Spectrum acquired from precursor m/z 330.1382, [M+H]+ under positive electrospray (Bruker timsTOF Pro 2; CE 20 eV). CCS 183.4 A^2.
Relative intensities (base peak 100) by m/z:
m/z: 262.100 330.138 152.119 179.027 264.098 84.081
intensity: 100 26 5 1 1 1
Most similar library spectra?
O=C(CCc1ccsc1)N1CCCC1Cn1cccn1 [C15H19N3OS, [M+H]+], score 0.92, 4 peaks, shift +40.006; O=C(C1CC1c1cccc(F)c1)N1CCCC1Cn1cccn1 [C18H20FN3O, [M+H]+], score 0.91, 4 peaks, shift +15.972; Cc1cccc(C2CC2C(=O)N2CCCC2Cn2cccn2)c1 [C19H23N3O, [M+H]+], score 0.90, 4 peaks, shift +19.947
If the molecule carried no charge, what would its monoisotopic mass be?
329.1295
Formula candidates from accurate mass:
C8H21ClFN9S (-1.2 ppm), C12H22ClF2N3O3 (-2.6 ppm), C18H20ClN3O (+4.4 ppm), C13H17F6N3 (-5.3 ppm); 42 CHNOPSFCl formulas within 10 ppm
What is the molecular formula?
C18H20ClN3O
Which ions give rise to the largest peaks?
262.100 C15H17ClNO+, 152.119 C8H14N3+
Inferred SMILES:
O=C(C1CC1c1cccc(Cl)c1)N1CCCC1Cn1cccn1
